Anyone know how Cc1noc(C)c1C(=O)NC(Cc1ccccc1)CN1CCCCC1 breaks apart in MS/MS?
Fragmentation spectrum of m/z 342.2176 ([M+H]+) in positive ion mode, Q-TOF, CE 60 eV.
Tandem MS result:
91.0549   100;
117.0708   87;
81.0456   72;
115.0548   69;
82.0297   60;
124.0402   20;
123.0560   16;
105.0707   15
